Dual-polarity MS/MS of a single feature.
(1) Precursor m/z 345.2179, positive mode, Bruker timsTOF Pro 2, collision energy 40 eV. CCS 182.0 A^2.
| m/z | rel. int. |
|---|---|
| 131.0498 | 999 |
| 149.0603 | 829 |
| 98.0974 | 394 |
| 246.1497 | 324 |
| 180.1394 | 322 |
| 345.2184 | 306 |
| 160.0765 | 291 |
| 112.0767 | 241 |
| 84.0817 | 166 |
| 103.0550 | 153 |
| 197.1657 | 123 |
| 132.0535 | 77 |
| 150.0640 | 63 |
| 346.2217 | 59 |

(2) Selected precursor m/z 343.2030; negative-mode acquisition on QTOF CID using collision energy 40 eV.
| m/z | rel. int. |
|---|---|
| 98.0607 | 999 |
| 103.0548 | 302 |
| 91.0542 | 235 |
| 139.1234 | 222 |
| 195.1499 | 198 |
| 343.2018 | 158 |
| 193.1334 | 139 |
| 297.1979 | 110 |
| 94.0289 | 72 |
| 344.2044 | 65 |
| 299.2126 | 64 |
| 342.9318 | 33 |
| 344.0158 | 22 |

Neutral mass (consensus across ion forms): 344.2106 from 345.2179 as [M+H]+, 344.2103 from 343.2030 as [M-H]-
- Molecular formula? C20H28N2O3
- Peak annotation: from the [M+H]+ precursor, 246.1497 C15H20NO2+, 180.1394 C11H18NO+, 149.0603 C9H9O2+, 131.0498 C9H7O+, 98.0974 C6H12N+
- Can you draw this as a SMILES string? C1CC(CN2CCCCC2=O)CCN1CCc1ccccc1C(=O)O
- Identify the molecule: 2-(2-{4-[(2-oxopiperidin-1-yl)methyl]piperidin-1-yl}ethyl)benzoic acid
